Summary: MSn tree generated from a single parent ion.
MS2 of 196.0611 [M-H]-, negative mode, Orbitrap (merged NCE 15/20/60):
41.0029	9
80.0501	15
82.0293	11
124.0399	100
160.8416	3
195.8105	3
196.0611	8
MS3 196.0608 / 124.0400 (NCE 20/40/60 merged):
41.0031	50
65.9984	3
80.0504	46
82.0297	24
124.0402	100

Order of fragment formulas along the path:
C9H10NO4-, minus C3H4O2 gives C6H6NO2-
Question: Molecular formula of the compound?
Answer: C9H11NO4
Question: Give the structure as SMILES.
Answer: C(=O)(O)CCn1c(C)cc(O)cc1=O
